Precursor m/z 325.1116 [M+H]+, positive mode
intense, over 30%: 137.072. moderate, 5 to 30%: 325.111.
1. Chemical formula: C14H14F2N4O3
2. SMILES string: O=C(NCc1cc2n(n1)CCCO2)c1ccnc(OC(F)F)c1
3. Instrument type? Bruker timsTOF Pro 2
4. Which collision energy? stepped 20/40/60 eV
5. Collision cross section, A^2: 178.1
